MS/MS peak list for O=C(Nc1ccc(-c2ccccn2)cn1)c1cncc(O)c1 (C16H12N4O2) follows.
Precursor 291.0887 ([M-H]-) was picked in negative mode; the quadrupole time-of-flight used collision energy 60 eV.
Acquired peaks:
94.030;1.00 | 170.073;0.72 | 143.062;0.16 | 119.025;0.15 | 147.020;0.13 | 102.034;0.12 | 220.089;0.07 | 191.063;0.07 | 248.082;0.06 | 92.051;0.05 | 66.035;0.05 | 167.062;0.04
Ion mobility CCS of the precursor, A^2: 175.6
